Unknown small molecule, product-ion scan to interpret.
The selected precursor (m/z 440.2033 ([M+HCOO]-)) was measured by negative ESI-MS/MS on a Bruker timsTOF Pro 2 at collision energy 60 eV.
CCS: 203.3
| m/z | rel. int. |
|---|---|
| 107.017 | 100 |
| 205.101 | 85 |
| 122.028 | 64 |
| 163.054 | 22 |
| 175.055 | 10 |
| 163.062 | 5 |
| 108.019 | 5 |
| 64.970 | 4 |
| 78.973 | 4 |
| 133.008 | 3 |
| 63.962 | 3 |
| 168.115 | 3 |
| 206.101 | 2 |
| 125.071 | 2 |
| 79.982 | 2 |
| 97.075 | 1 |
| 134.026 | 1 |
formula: C17H31F2N3O3S
smiles: FC1(F)CCC(C(C)NC(=O)NC2CCN(S(=O)(=O)CCC)CC2)CC1
name: 1-[1-(4,4-difluorocyclohexyl)ethyl]-3-[1-(propane-1-sulfonyl)piperidin-4-yl]urea
